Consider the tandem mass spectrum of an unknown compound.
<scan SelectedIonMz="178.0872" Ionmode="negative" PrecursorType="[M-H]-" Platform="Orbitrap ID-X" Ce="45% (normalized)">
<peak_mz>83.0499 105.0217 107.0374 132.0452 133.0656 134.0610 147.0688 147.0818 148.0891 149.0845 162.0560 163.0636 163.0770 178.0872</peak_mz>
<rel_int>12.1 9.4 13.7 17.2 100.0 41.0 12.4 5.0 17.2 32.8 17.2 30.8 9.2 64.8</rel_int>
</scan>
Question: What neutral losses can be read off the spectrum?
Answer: CH3 (a methyl radical) to 163.0636
Question: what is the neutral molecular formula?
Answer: C10H13NO2
Question: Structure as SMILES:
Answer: Cc1cc(O)c(C(C)C)cc1N=O
